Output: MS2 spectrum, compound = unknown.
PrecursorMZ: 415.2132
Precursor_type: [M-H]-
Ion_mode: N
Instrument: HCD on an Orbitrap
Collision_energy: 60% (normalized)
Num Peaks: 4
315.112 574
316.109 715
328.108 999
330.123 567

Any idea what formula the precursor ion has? C25H27N4O2-
What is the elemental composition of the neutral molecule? C25H28N4O2
What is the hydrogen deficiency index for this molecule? 14
Substructure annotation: amide; methoxy; tertiary amine; aniline nitrogen; benzene ring; pyridine; piperazine
Molecular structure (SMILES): COc1ccc(NC(=O)c2ccc(-c3ccncc3)c(C)c2)cc1N1CCN(C)CC1
